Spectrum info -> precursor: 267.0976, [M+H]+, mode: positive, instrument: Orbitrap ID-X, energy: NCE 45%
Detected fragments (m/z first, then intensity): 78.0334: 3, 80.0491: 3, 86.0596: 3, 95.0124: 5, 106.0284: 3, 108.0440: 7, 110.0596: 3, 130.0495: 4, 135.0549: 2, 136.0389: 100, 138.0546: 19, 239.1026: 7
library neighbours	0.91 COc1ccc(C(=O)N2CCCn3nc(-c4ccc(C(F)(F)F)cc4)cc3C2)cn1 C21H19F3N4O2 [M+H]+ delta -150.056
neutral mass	266.0903
candidate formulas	C8H10F4N6 (+0.1 ppm), C12H14N2O5 (+0.2 ppm), C13H10N6O (-4.8 ppm); 11 CHNOPSFCl formulas within 5 ppm
formula	C12H14N2O5
fragments	239.1026 C11H15N2O4+; 138.0546 C7H8NO2+; 136.0389 C7H6NO2+; 130.0495 C5H8NO3+; 108.0440 C6H6NO+; 106.0284 C6H4NO+; 95.0124 C5H3O2+; 80.0491 C5H6N+
smiles	COc1ccc(C(=O)N2CCOC(C(=O)O)C2)cn1
